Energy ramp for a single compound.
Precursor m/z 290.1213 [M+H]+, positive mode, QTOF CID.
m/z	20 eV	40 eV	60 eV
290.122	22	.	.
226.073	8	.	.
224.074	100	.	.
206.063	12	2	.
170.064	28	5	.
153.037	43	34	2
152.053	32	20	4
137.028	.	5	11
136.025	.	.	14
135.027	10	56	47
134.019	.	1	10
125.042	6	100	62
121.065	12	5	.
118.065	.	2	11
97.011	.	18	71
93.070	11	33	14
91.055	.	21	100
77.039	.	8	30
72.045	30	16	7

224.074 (C11H14NO2S+) dominates at low energy and 91.055 (C7H7+) at high energy.
Which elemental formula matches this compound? C16H19NO2S
Which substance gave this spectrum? N-({4H,6H,7H-thieno[3,2-c]pyran-4-yl}methyl)bicyclo[2.2.1]hept-5-ene-2-carboxamide
Molecular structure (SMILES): O=C(NCC1OCCc2sccc21)C1CC2C=CC1C2
